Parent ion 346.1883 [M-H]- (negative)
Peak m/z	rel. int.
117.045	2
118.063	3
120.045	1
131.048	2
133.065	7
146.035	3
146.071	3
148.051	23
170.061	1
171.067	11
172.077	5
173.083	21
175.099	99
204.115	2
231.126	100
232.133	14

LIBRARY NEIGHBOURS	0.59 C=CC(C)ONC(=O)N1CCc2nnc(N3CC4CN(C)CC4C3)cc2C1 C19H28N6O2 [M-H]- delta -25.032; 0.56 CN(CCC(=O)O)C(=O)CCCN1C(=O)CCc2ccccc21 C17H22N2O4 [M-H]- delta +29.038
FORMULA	C17H25N5O3
PRECURSOR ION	C17H24N5O3-
SMILES	C=CC(C)ONC(=O)N1CCc2nnc(N3CCCOCC3)cc2C1
NAME	N-(but-3-en-2-yloxy)-3-(1,4-oxazepan-4-yl)-5H,6H,7H,8H-pyrido[4,3-c]pyridazine-6-carboxamide
INSTRUMENT	Bruker timsTOF Pro 2
COLLISION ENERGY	stepped 20/40/60 eV
CCS	195.3
